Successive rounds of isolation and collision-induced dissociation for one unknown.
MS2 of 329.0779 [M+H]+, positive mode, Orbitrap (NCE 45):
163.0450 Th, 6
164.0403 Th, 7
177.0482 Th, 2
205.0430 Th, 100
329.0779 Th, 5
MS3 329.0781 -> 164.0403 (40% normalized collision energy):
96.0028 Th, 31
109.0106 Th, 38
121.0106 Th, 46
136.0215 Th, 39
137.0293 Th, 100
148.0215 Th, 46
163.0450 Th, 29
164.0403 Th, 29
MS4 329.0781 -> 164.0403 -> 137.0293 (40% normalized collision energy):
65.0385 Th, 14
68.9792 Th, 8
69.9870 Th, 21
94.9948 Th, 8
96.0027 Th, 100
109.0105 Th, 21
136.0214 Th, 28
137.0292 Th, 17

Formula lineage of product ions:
C17H17N2OS2+ -(C9H9OS)-> C8H8N2S+ -(CHN)-> C7H7NS+
- Predicted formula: C17H16N2OS2
- SMILES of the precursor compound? Cc1ccc(SCC(=O)Nc2ccc3nc(C)sc3c2)cc1
